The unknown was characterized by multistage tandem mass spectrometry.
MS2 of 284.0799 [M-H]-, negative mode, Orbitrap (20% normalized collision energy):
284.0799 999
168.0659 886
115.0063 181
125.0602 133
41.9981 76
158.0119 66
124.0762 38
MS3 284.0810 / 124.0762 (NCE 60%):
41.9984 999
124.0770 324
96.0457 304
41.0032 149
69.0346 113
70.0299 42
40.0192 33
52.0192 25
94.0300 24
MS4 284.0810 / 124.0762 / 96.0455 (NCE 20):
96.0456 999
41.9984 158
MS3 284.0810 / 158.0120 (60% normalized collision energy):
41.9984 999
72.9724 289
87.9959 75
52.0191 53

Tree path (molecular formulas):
C12H15ClN3O3-, minus C5H5ClN2O2 gives C7H10NO-, minus C2H4 gives C5H6NO-
C12H15ClN3O3-, minus C7H10O2 gives C5H5ClN3O-
Formula	C12H16ClN3O3
Smiles	Cn1ncc(Cl)c1C(=O)NC1CCC(C(=O)O)CC1
Name	4-(4-chloro-1-methyl-1H-pyrazole-5-amido)cyclohexane-1-carboxylic acid
